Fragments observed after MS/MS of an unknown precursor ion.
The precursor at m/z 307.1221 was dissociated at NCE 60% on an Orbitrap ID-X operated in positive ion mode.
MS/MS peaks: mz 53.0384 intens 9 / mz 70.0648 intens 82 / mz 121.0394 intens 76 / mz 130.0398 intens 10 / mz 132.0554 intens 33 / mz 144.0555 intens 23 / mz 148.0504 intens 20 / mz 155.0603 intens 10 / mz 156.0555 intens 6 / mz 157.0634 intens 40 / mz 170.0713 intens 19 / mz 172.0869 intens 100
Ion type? [M+H]+. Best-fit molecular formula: C14H18N4O2S. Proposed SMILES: CN(C1CCN(c2ccc(C#N)cn2)C1)S(=O)(=O)C1CC1.
